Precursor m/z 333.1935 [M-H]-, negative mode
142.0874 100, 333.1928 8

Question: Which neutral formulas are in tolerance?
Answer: C17H26N4O3 (+0.9 ppm), C15H31N2O4P (-4.1 ppm), C15H25F3N4O (+8.2 ppm); 20 CHNOPSFCl formulas within 10 ppm
Question: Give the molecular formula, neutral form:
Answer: C17H26N4O3
Question: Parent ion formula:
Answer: C17H25N4O3-
Question: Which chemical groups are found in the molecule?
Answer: carboxylic acid, urea, piperidine, pyrazole
Question: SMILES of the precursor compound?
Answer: CC1CC(C(=O)O)CN(C(=O)NCc2c(C3CCC3)cnn2C)C1
Question: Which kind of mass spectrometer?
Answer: Bruker timsTOF Pro 2
Question: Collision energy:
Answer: 20/40/60 eV combined
Question: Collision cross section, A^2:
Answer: 192.3
